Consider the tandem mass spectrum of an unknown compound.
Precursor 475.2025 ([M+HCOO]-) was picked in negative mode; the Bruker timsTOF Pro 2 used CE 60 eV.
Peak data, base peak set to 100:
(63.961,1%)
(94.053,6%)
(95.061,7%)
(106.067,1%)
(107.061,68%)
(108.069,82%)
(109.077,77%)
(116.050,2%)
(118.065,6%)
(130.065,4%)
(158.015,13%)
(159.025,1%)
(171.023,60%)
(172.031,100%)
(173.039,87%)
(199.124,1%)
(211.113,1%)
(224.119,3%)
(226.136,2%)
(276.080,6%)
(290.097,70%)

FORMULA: C22H30N4O3S
SMILES: Cc1nn(CC(=O)NC2CCCCC2C)c(C)c1S(=O)(=O)N1CCc2ccccc21
